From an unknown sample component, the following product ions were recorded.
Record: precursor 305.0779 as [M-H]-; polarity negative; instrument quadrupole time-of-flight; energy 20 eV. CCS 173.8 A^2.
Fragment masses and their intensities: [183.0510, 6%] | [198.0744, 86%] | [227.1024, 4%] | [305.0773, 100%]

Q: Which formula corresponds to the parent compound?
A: C12H16F2N2O3S
Q: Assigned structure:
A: CC(NC(=O)CCNS(C)(=O)=O)c1ccc(F)c(F)c1
